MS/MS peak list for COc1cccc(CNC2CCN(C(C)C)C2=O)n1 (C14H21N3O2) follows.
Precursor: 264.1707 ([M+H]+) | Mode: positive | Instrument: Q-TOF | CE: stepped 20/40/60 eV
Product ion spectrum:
77.0388;0.15 (C6H5+)
79.0418;0.13 (C5H5N+)
92.0498;0.07 (C6H6N+)
94.0652;0.10 (C6H8N+)
107.0369;0.10 (C6H5NO+)
122.0604;0.56 (C7H8NO+)
165.1028;0.66 (C9H13N2O+)
264.1714;1.00 (C14H22N3O2+)
